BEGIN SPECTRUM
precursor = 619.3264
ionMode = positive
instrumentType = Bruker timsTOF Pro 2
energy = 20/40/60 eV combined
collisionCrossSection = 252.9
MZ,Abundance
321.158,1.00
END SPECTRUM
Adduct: [2M+Na]+
Formula: C18H22N2O2
